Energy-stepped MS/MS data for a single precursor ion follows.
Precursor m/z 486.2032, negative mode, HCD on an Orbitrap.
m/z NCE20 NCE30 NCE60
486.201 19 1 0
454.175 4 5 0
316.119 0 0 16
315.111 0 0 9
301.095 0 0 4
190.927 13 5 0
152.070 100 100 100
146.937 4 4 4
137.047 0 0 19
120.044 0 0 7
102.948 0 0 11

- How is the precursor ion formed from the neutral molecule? [M-H]-
- What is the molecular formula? C28H29N3O5
- Propose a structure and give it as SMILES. COC(=O)c1[nH]c(C)c(C(O)=C2C(=O)C(=O)N(Cc3cccnc3)C2c2ccc(C(C)C)cc2)c1C
